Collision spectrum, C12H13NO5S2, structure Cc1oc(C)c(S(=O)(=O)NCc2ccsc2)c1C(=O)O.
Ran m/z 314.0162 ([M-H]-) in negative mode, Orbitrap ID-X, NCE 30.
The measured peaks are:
>30%:
175.9837 [C5H6NO2S2-] 64.9697 [HO2S-]
5-30%:
270.0256 [C11H12NO3S2-] 173.9682 [C5H4NO2S2-] 112.0221 [C5H6NS-]
<5%:
63.9620 [O2S-] 82.9956 [C4H3S-] 157.9733 [C5H4NOS2-]
